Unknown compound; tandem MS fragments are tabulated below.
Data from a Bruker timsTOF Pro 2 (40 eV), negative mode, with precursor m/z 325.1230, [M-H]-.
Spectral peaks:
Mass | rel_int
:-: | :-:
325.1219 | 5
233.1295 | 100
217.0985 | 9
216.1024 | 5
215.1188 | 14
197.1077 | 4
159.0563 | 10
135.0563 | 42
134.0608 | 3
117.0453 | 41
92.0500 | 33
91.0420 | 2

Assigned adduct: [M-H]-. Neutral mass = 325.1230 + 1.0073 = 326.1303 Da.
Filtering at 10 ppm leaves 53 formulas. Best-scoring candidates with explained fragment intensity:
C13H16F2N6O2 0.0 ppm, 100%
C15H22N2O4S +0.8 ppm, 100%
C14H20FN4O2P -1.6 ppm, 100%
Candidates C15H22N2O4S and C13H16F2N6O2 explain the spectrum equally; C15H22N2O4S is correct (+0.8 ppm, RDBE 6).
Main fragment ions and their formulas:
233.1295 C13H17N2O2-, loss of C2H4O2S
215.1188 C13H15N2O-, loss of C2H6O3S
135.0563 C7H7N2O-, loss of C8H14O3S
117.0453 C7H5N2-, loss of C8H16O4S
92.0500 C6H6N-, loss of C9H15NO4S
Substructure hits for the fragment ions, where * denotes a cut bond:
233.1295 *Nc1ccccc1C(=O)NC(C)C1CCCO1
135.0563 *NC(=O)c1ccccc1N*
92.0500 *Nc1ccccc1*
The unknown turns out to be 2-ethanesulfonamido-N-[1-(oxolan-2-yl)ethyl]benzamide; its formula is C15H22N2O4S and its SMILES is C1CCOC1C(C)NC(=O)c1ccccc1NS(=O)(=O)CC.
